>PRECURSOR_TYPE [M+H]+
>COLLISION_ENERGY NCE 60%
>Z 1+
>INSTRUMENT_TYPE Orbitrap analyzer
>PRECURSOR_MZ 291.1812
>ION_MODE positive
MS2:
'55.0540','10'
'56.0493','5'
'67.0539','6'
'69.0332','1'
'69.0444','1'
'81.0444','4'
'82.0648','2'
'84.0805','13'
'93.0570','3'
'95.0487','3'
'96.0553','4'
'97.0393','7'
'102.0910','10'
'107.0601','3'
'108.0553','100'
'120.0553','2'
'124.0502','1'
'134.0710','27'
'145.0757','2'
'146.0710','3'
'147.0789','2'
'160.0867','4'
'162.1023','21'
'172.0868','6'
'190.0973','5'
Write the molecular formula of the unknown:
C15H22N4O2
Structural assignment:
O=C(C1CCN(c2cnccn2)CC1)N1CCCC1CO
